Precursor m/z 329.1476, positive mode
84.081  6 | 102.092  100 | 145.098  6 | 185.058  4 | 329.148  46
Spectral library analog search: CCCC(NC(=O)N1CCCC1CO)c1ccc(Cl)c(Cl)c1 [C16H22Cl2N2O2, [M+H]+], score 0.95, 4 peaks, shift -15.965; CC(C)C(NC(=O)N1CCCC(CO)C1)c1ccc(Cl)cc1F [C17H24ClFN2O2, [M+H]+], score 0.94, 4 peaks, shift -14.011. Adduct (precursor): [M+H]+. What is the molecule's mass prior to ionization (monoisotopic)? 328.1399. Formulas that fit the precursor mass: C12H25ClN2O6 (+0.6 ppm), C16H19F3N2O2 (+1.4 ppm), C10H24N4O6S (-4.1 ppm), C11H20N8O2S (-8.1 ppm); 49 CHNOPSFCl formulas within 10 ppm. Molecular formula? C16H19F3N2O2. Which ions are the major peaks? 185.058 C10H8F3+; 145.098 C6H13N2O2+; 102.092 C5H12NO+; 84.081 C5H10N+. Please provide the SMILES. C(=O)(NC1(C(F)(F)F)CCc2ccccc21)N1CCCC1CO. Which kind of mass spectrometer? Bruker timsTOF Pro 2. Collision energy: 20 eV. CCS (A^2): 168.0.
